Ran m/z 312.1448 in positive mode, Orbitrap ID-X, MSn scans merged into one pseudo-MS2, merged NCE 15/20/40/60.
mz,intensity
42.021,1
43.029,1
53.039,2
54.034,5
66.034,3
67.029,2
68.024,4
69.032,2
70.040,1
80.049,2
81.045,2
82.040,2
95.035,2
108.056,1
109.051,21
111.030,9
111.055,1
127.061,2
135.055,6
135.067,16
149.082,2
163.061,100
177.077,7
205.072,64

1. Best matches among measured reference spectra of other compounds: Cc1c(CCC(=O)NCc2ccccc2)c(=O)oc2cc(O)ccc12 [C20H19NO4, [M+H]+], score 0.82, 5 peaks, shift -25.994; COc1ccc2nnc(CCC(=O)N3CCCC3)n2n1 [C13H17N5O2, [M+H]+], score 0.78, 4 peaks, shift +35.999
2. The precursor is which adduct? [M+H]+
3. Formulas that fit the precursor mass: C13H21ClF3N3 (-0.3 ppm), C8H18F5N5O2 (-1.7 ppm), C11H17F4N5O (+1.9 ppm), C16H17N5O2 (-2.3 ppm), C9H22FN7S2 (+4.2 ppm); 13 CHNOPSFCl formulas within 5 ppm
4. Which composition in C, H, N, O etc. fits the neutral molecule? C16H17N5O2
5. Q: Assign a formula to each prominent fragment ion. 205.072 C9H9N4O2+; 177.077 C8H9N4O+; 163.061 C7H7N4O+; 135.067 C6H7N4+; 109.051 C4H5N4+
6. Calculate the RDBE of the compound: 11
7. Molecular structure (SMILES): Cc1ccc(NC(=O)CCc2c(C)nc3nc[nH]n3c2=O)cc1
